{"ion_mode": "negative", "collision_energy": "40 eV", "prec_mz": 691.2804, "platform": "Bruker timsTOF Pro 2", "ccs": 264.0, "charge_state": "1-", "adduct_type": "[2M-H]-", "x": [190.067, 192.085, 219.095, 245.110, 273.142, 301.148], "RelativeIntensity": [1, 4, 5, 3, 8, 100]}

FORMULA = C17H19FN4O3
FRAGMENTS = 301.148 C16H18FN4O-
SMILES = C1CC(n2cc(C(=O)O)nn2)CCN1C(=O)c1cc(C)c(F)c(C)c1
